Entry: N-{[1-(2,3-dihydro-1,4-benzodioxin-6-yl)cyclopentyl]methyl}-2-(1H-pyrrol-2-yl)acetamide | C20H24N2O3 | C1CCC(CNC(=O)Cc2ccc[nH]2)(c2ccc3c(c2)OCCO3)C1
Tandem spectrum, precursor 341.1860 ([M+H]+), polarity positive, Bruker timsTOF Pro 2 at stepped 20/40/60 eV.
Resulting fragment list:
HIGH:
149.0603 [C9H9O2+]
MID:
77.0384 [C6H5+]; 80.0493 [C5H6N+]; 81.0698 [C6H9+]; 98.0967 [C6H12N+]; 108.0448 [C6H6NO+]; 123.0444 [C7H7O2+]; 125.0712 [C6H9N2O+]; 205.1343 [C12H17N2O+]; 217.1227 [C14H17O2+]; 341.1866 [C20H25N2O3+]
LOW:
79.0540 [C6H7+]; 91.0543 [C7H7+]; 93.0703 [C7H9+]; 105.0341 [C7H5O+]; 121.0652 [C8H9O+]
